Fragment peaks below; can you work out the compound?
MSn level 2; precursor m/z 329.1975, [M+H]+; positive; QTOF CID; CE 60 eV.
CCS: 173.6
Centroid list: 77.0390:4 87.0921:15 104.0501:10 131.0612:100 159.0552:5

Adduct [M+H]+ -> M = 329.1975 - 1.0073 = 328.1902 Da
30 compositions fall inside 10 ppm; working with C18H24N4O2 (+0.9 ppm; RDBE 9).
Main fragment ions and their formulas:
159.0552 C9H7N2O+, loss of C9H18N2O
131.0612 C8H7N2+, loss of C10H18N2O2
87.0921 C4H11N2+, loss of C14H14N2O2
77.0390 C6H5+, loss of C12H20N4O2; phenyl
Candidate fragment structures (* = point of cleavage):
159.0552 *Cn1c(=O)cnc2ccccc21
87.0921 *N1CCN(*)CC1
Solution: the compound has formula C18H24N4O2 and SMILES CC(C)(C)N1CCN(C(=O)Cn2c(=O)cnc3ccccc32)CC1.
